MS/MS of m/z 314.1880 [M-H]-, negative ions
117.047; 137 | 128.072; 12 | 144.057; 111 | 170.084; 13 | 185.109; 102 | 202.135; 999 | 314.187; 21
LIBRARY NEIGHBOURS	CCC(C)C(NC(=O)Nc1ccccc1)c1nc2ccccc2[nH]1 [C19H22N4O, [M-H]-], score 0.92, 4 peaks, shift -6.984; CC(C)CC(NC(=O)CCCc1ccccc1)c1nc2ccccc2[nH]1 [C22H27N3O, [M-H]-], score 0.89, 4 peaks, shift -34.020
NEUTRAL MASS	315.1947
FORMULA	C18H25N3O2
FRAGMENTS	202.135 C12H16N3-, 185.109 C12H13N2-, 144.057 C8H6N3-, 117.047 C7H5N2-
GROUPS	amide; benzene ring; imidazole
SMILES	CCC(C)C(NC(=O)CC1CCCO1)c1nc2ccccc2[nH]1
INSTRUMENT	Bruker timsTOF Pro 2
COLLISION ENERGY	40 eV
CCS	181.8
